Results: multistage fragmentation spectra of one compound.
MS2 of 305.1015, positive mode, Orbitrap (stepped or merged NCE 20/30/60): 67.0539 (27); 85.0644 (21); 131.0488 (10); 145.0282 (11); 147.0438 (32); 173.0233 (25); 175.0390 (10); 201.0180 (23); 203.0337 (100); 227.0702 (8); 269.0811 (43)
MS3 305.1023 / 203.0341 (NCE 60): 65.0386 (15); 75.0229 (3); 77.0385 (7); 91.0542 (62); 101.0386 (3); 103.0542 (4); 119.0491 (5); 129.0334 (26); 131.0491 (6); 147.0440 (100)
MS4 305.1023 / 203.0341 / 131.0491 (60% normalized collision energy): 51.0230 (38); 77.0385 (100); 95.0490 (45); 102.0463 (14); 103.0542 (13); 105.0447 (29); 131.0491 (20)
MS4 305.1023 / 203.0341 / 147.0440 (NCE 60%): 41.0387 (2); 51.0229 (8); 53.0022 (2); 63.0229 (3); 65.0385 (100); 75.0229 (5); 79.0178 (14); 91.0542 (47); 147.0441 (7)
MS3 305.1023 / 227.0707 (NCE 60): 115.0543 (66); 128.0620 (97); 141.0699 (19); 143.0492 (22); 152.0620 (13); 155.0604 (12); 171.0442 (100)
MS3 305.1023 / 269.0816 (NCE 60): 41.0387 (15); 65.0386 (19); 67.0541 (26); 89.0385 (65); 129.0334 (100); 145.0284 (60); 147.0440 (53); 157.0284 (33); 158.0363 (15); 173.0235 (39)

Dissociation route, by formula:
C16H17O6+, minus C5H10O2 gives C11H7O4+, minus C2O2 gives C9H7O2+
C16H17O6+, minus C2H6O3 gives C14H11O3+
C16H17O6+, minus H4O2 gives C16H13O4+
{"adduct": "[M+H]+", "formula": "C16H16O6", "class": "Phenylpropanoids and polyketides > Coumarins and derivatives > Furanocoumarins", "np_class": "Shikimates and Phenylpropanoids > Coumarins > Furocoumarins", "smiles": "c1cc2cc3ccc(=O)oc3c(OCC(O)C(C)(C)O)c2o1", "name": "Heraclenol"}
